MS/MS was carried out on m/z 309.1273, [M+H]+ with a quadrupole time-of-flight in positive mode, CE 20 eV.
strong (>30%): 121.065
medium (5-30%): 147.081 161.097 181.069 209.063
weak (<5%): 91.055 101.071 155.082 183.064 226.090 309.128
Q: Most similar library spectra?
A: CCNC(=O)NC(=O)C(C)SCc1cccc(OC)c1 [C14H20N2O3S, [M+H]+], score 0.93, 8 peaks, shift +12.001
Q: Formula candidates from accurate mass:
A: C15H20N2O3S (+1.8 ppm), C9H21N6O2PS (+5.2 ppm), C12H22Cl2N4O (+9.6 ppm); 42 CHNOPSFCl formulas within 10 ppm
Q: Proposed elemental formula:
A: C15H20N2O3S
Q: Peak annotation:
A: 209.063 C11H13O2S+, 181.069 C10H13OS+, 155.082 C7H11N2O2+, 121.065 C8H9O+, 101.071 C4H9N2O+
Q: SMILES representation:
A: COc1cccc(CSC(C)C(=O)NC(=O)NC2CC2)c1
